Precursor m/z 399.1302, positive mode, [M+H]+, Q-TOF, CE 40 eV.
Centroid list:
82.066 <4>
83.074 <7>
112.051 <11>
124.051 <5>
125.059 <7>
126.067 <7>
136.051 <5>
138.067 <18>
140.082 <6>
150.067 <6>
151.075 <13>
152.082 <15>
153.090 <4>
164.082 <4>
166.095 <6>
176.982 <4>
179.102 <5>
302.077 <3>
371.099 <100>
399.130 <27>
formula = C17H20F2N4O3S
neutral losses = C2H4 (ethylene) to 371.099
smiles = CCOc1ccnc(N2CCCN(S(=O)(=O)c3cc(F)cc(F)c3)CC2)n1
